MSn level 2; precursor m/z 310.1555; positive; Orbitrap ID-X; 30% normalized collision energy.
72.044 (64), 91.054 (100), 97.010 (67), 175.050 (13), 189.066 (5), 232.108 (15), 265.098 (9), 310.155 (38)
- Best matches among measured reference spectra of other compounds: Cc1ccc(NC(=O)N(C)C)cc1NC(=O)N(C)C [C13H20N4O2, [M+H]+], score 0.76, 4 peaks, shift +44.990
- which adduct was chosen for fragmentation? [M+H]+
- Formulas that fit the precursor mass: C13H22F3N3S (-1.4 ppm), C18H19N3O2 (+1.6 ppm), C8H20FN9OS (-4.3 ppm), C13H20ClN7 (+4.4 ppm); 15 CHNOPSFCl formulas within 5 ppm
- Neutral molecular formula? C18H19N3O2
- Precursor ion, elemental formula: C18H20N3O2+
